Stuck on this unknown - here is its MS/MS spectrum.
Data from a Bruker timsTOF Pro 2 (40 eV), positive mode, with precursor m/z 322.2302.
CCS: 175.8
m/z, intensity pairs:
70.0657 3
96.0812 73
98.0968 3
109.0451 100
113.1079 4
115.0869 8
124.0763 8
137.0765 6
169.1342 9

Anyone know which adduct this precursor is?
[M+H]+
Molecule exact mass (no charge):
321.2216
Formula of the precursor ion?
C18H29FN3O+
Key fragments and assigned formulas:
169.1342 C9H17N2O+; 137.0765 C9H10F+; 124.0763 C7H10NO+; 115.0869 C5H11N2O+; 113.1079 C6H13N2+; 109.0451 C7H6F+; 98.0968 C6H12N+; 96.0812 C6H10N+
Which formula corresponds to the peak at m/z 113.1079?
C6H13N2+
Which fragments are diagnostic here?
109.0451 = fluorobenzyl
Formula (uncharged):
C18H28FN3O
Predicted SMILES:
CCC(NC1CCN(CC(=O)N(C)C)CC1)c1ccccc1F
